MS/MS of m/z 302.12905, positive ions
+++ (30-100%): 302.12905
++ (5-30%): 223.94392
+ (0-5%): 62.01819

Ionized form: [M+H]+
Formulas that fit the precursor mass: C19H15N3O (+0.9 ppm), C13H20ClF4N (-0.9 ppm), C10H21ClFN3O4 (+4.4 ppm); 18 CHNOPSFCl formulas within 5 ppm
So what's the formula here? C19H15N3O
Precursor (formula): C19H16N3O+
Which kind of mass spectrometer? Orbitrap ID-X
Which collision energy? NCE 20%
